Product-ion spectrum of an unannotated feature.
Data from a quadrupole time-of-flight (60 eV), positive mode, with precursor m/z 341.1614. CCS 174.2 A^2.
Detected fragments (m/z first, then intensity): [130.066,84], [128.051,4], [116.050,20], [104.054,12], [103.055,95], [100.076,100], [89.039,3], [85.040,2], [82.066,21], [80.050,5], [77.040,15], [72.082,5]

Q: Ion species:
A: [M+H]+
Q: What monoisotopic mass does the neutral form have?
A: 340.1535
Q: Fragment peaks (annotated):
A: 130.066 C9H8N+, 103.055 C8H7+, 100.076 C5H10NO+
Q: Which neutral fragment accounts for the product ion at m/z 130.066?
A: C9H13N3O3
Q: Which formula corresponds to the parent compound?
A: C18H20N4O3
Q: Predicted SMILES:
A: N#Cc1ccc(CCC(=O)N2CCOC(C)C2c2nc(C)no2)cc1
